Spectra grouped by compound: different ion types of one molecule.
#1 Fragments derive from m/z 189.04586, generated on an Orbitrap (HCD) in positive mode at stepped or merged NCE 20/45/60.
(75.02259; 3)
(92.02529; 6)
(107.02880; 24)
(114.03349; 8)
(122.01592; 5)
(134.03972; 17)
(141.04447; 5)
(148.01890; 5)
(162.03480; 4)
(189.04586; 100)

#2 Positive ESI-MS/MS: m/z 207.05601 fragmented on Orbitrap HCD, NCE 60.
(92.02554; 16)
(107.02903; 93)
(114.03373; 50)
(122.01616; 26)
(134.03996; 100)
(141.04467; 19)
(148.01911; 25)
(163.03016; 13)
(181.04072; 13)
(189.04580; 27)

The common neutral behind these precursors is 206.0491 from 189.04586 as [M+H-H2O]+; 206.0487 from 207.05601 as [M+H]+.
From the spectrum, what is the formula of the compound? C10H7FN2O2. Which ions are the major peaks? from the [M+H]+ precursor, 189.04580 C10H6FN2O+; 141.04467 C9H5N2+; 122.01616 C7H3FO+; 107.02903 C7H4F+; 92.02554 C6H4O+. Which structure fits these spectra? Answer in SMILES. O=C(O)c1c(F)cccc1-n1cccn1. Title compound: 2-fluoro-6-(1H-pyrazol-1-yl)benzoic acid.
